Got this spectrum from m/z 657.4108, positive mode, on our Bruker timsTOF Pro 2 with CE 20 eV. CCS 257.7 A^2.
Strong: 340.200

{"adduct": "[2M+Na]+", "neutral_mass": "317.2103", "formula": "C18H27N3O2"}
